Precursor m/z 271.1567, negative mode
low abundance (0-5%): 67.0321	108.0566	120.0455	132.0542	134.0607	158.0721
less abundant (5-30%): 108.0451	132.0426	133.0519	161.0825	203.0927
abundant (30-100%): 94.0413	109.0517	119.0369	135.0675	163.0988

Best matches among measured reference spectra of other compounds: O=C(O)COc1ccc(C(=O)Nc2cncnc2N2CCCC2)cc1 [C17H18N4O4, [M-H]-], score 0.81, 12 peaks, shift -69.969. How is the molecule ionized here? [M-H]-. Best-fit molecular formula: C15H20N4O. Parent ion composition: C15H19N4O-. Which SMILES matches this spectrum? C#CCCCCC(=O)Nc1cncnc1N1CCCC1. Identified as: N-[4-(pyrrolidin-1-yl)pyrimidin-5-yl]hept-6-ynamide. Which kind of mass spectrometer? Bruker timsTOF Pro 2. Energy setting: 40 eV. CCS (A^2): 171.0.
